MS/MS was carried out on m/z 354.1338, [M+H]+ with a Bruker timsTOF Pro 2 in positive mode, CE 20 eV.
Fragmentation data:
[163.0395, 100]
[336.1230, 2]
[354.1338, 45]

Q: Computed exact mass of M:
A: 353.1263
Q: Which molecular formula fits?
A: C20H19NO5
Q: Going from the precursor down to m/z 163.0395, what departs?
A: C11H13NO2
Q: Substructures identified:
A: carboxylic acid, amide, benzene ring, pyrrolidine
Q: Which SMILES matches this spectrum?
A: O=C(O)C1CN(C(=O)c2cccc3c2OCCO3)CC1c1ccccc1
